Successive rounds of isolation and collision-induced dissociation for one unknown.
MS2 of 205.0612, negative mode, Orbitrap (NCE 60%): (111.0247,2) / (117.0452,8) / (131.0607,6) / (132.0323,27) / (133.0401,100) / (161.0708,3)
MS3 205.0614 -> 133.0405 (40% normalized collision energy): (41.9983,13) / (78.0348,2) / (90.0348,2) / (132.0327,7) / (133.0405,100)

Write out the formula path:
C10H9N2O3- -(C3H4O2)-> C7H5N2O-
What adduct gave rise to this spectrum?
[M-H]-
Formula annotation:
C10H10N2O3
Proposed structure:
CCn1c(=O)[nH]c2ccc(C(=O)O)cc21
